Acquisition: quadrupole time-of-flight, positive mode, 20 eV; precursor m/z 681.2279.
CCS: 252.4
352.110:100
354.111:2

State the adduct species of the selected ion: [2M+Na]+. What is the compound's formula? C17H19N3O2S.
